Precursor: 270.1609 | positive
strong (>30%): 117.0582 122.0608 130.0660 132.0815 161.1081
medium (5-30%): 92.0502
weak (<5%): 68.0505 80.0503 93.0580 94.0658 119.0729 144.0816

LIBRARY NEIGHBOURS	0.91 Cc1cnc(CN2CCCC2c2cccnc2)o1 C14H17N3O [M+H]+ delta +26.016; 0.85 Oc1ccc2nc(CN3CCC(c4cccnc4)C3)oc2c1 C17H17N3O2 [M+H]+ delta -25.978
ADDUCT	[M+H]+
NEUTRAL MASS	269.1528
FORMULA	C16H19N3O
SMILES	c1ncccc1C1CCCN1Cc1ncc(C2CC2)o1
INSTRUMENT	Bruker timsTOF Pro 2
COLLISION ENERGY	40 eV
CCS	166.3
